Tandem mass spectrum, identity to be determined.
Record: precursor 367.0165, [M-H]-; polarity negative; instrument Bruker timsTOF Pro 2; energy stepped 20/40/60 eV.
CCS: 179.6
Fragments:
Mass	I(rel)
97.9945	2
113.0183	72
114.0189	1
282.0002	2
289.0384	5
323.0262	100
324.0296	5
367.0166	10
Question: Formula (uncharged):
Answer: C15H13ClN2O5S
Question: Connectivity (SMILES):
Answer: O=C(Cc1cc(Cl)c2c(c1)OCCO2)NCc1nc(C(=O)O)cs1
